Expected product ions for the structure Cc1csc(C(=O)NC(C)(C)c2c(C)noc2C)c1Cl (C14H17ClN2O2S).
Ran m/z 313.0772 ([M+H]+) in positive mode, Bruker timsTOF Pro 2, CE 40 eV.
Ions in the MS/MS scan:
1) 77.039|5
2) 79.055|4
3) 80.050|6 C5H6N+
4) 81.058|7
5) 81.071|3
6) 94.066|4 C6H8N+
7) 95.073|4 C6H9N+
8) 96.081|70 C6H10N+
9) 98.061|4 C5H8NO+
10) 138.092|28 C8H12NO+
11) 158.967|100 C6H4ClOS+
12) 175.994|7 C6H7ClNOS+
